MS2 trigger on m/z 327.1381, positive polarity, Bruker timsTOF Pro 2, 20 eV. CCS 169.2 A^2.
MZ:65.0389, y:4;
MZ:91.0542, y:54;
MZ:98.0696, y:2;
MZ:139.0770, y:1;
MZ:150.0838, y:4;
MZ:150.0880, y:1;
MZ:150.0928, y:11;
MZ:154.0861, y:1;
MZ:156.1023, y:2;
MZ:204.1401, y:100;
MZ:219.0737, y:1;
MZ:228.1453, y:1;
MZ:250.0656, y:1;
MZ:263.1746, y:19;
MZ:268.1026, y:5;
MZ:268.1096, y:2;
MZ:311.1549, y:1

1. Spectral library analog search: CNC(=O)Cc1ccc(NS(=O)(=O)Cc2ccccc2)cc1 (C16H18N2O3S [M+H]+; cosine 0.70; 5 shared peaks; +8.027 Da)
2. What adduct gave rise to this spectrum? [M+H]+
3. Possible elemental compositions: C14H20FN4O2P (+0.1 ppm), C15H28ClFS2 (+1.0 ppm), C15H22N2O4S (+2.4 ppm), C10H20ClF5N4 (+3.6 ppm); 54 CHNOPSFCl formulas within 10 ppm
4. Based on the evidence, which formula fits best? C15H22N2O4S
5. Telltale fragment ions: 91.0542 = benzyl/tropylium
6. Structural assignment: NC(=O)CC(NS(=O)(=O)Cc1ccccc1)C1CCOCC1
